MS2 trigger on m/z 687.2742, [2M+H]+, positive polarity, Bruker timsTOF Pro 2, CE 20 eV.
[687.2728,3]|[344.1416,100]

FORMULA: C18H18FN3O3
PRECURSOR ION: C36H37F2N6O6+
SMILES: O=C(CO)Nc1cccc(NC2CCN(c3ccccc3F)C2=O)c1
